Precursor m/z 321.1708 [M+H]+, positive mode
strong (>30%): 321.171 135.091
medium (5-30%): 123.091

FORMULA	C19H20N4O
FRAGMENTS	135.091 C8H11N2+; 123.091 C7H11N2+
SMILES	O=C(NCc1cnn2c1CCCC2)c1ccc(-n2cccc2)cc1
INSTRUMENT	Orbitrap ID-X
COLLISION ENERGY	NCE 20
